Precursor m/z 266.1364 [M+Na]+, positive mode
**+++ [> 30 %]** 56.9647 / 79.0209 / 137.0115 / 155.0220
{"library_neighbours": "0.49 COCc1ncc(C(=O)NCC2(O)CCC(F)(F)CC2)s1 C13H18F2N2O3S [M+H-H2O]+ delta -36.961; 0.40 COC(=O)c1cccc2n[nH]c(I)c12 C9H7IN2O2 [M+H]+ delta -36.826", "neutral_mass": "243.1471", "formula": "C12H21NO4", "class": "Fatty Acyls / Fatty acids and conjugates", "smiles": "CC(=O)NC(C)C(=O)CCCCC(C)C(=O)O", "instrument": "Orbitrap ID-X", "collision_energy": "NCE 60%"}
